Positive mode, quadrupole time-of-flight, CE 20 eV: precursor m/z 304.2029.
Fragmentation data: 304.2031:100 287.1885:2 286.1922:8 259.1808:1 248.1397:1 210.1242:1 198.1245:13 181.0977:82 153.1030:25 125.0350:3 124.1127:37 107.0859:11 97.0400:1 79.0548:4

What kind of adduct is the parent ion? [M+H]+
Molecular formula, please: C17H25N3O2
Which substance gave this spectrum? 2-[1-(2-methylpropyl)-5-oxo-2,5-dihydro-1H-pyrazol-3-yl]-N-{tricyclo[3.2.1.0,2,4]octan-3-yl}acetamide
2D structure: N(C(=O)Cc1cc(=O)n(CC(C)C)[nH]1)C1C2C3CCC(C3)C12
